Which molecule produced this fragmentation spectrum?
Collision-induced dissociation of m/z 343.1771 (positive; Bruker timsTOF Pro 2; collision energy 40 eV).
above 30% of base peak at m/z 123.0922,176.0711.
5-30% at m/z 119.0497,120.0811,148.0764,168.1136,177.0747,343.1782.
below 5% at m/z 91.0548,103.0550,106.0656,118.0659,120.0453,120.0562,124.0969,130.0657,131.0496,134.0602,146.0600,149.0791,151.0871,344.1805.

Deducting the [M+H]+ adduct from the precursor gives 343.1771 - 1.0073 = 342.1698 Da.
Neutral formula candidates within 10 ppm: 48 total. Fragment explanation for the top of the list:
C15H23FN4O4 -1.5 ppm, 92%
C18H22N4O3 +1.8 ppm, 91%
C12H23N8O2P +4.9 ppm, 93%
C11H19FN10O2 +6.4 ppm, 93%
C15H26N4O3S -8.0 ppm, 91%
Result: C18H22N4O3 (+1.8 ppm, RDBE 10). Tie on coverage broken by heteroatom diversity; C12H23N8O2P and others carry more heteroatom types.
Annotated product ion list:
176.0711 C10H10NO2+, loss of C8H13N3O
168.1136 C8H14N3O+, loss of C10H9NO2
148.0764 C9H10NO+, loss of C9H13N3O2
123.0922 C7H11N2+, loss of C11H12N2O3
120.0811 C8H10N+, loss of C10H13N3O3
119.0497 C8H7O+, loss of C10H16N4O2
106.0656 C7H8N+, loss of C11H15N3O3
Structural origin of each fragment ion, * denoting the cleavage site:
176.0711 *C(C)c1ccc2c(c1)NC(=O)CO2
168.1136 *NC(=O)Cc1c(C)nn(C)c1C
123.0922 *Cc1c(C)nn(C)c1C
Taken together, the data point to N-[1-(3-oxo-3,4-dihydro-2H-1,4-benzoxazin-6-yl)ethyl]-2-(1,3,5-trimethyl-1H-pyrazol-4-yl)acetamide (C18H22N4O3; Cc1nn(C)c(C)c1CC(=O)NC(C)c1ccc2c(c1)NC(=O)CO2).
Mirror-image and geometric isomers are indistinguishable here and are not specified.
